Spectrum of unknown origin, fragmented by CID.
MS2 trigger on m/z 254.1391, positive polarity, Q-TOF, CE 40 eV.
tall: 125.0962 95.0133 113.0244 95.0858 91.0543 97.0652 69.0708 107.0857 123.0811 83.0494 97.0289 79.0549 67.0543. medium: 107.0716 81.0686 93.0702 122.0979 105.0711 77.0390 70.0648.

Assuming [M+H]+, what neutral mass results? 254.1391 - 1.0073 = 253.1318 Da.
Got 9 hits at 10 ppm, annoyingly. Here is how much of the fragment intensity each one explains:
C13H19NO4 +1.6 ppm, 98%
C14H15N5 -3.6 ppm, 71%
C7H20N5O3P +5.7 ppm, 58%
C11H16FN5O -8.2 ppm, 86%
The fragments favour C13H19NO4 (+1.6 ppm; RDBE 5).
Diagnostic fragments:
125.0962 C8H13O+, loss of C5H7NO3
113.0244 C5H5O3+, loss of C8H15NO
95.0858 C7H11+, loss of C6H9NO4
95.0133 C5H3O2+, loss of C8H17NO2
91.0543 C7H7+, loss of C6H13NO4
Putative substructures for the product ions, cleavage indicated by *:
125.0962 *C1C2CCOC2C1(C)C
113.0244 *C(=O)C1(C(=O)O)CC1
95.0133 *C(=O)C1(C(*)=O)CC1
Assigned: 1-({7,7-dimethyl-2-oxabicyclo[3.2.0]heptan-6-yl}carbamoyl)cyclopropane-1-carboxylic acid / C13H19NO4 / CC1(C)C(NC(=O)C2(C(=O)O)CC2)C2CCOC21
